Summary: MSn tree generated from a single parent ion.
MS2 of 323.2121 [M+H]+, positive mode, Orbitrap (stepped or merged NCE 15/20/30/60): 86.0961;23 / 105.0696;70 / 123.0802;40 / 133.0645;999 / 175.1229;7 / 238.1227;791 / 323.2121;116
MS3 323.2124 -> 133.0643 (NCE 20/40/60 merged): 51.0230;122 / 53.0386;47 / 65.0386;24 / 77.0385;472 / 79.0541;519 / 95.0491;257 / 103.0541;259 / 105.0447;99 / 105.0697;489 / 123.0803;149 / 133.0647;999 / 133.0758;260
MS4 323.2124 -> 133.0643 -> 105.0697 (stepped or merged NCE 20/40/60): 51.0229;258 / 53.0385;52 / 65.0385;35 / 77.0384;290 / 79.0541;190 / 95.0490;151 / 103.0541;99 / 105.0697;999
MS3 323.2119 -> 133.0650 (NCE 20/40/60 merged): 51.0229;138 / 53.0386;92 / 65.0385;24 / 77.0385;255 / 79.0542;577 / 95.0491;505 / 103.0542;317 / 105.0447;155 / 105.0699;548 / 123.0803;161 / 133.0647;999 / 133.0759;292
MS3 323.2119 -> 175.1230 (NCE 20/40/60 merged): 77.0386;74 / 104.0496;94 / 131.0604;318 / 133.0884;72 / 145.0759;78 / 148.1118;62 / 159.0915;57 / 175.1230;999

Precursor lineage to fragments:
C21H27N2O+ -(C12H18N2)-> C9H9O+ -(CO)-> C8H9+
C21H27N2O+ -(C10H12O)-> C11H15N2+
- Which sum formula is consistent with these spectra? C21H26N2O
- Give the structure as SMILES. Cc1ccc(C(=O)Nc2ccc(CN3CCCCC3)cc2)cc1C
